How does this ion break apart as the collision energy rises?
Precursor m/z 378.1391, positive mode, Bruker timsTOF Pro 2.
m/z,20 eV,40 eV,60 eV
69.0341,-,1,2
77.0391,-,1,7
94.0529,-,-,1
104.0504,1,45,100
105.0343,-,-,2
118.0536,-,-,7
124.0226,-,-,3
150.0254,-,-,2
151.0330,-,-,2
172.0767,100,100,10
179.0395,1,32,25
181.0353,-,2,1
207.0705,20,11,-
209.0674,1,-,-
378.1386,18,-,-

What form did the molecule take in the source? [M+H]+. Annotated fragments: 207.0705 C9H11N4S+; 179.0395 C7H7N4S+; 172.0767 C11H10NO+. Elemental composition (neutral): C20H19N5OS. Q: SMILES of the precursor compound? c1cnccc1-c1nnc(SCc2nc(-c3ccccc3)oc2C)n1CC.
